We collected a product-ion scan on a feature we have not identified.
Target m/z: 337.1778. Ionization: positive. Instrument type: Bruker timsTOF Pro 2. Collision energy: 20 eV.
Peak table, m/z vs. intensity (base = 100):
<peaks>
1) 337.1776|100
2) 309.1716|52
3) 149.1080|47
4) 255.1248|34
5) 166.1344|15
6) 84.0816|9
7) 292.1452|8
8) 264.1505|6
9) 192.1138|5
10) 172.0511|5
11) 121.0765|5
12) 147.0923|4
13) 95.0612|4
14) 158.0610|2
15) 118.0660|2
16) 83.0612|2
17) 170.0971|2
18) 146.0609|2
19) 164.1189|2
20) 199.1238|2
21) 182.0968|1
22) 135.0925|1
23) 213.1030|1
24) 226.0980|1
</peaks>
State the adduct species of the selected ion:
[M+H]+
Molecular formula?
C18H20N6O
Output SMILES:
Cn1nccc1C1CCCCN1C(=O)c1nn[nH]c1-c1ccccc1
